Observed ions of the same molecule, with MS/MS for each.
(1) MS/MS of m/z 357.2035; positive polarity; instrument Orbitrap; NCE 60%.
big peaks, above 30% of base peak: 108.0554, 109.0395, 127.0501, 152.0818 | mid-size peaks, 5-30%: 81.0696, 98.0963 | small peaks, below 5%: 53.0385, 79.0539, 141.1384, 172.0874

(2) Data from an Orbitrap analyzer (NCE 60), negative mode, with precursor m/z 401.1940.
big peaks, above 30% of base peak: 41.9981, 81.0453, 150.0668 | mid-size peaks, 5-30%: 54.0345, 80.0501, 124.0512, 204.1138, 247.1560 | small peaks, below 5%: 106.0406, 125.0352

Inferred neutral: 356.1962 from 357.2035 as [M+H]+; 356.1958 from 401.1940 as [M+HCOO]-
- Identify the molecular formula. C18H24N6O2
- Annotated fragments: from the [M+H]+ precursor, 152.0818 C7H10N3O+, 109.0395 C5H5N2O+, 108.0554 C5H6N3+, 98.0963 C6H12N+, 81.0696 C6H9+
- Molecular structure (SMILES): Cc1cn[nH]c1C(=O)N1CCN(C(=O)c2[nH]ncc2C)C2CCCCC21
